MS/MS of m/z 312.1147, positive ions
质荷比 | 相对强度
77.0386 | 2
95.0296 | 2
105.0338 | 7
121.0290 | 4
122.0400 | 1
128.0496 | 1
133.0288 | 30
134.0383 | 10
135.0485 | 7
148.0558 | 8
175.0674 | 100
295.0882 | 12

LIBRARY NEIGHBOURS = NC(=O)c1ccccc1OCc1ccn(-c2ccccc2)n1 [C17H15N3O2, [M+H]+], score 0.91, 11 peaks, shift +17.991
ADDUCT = [M+H]+
CANDIDATE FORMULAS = C10H19F5NO2P (+0.2 ppm), C19H18ClNO (-0.9 ppm), C17H14FN3O2 (+1.3 ppm), C11H20Cl2FN5 (-1.8 ppm), C12H14F5N3O (+5.5 ppm); 40 CHNOPSFCl formulas within 10 ppm
FORMULA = C17H14FN3O2
FRAGMENTS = 295.0882 C17H12FN2O2+; 175.0674 C10H8FN2+; 133.0288 C8H5O2+; 121.0290 C7H5O2+; 105.0338 C7H5O+
DIAGNOSTIC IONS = 105.0338 = benzoyl
SMILES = C(N)(=O)c1ccccc1OCc1ccn(-c2cccc(F)c2)n1
NAME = 2-{[1-(3-fluorophenyl)-1H-pyrazol-3-yl]methoxy}benzamide
INSTRUMENT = Bruker timsTOF Pro 2
COLLISION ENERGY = 40 eV
CCS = 168.8
